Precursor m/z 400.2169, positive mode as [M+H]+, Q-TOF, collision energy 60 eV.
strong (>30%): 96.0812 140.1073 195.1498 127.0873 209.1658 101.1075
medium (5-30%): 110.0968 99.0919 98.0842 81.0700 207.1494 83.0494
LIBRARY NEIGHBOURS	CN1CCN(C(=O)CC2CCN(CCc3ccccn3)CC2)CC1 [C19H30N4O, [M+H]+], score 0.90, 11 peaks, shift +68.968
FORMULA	C21H29N5OS
FRAGMENTS	209.1658 C12H21N2O+, 195.1498 C11H19N2O+, 140.1073 C8H14NO+, 127.0873 C6H11N2O+, 110.0968 C7H12N+, 101.1075 C5H13N2+, 99.0919 C5H11N2+, 96.0812 C6H10N+
SMILES	CN1CCN(C(=O)CC2CCN(Cc3nnc(-c4ccccc4)s3)CC2)CC1
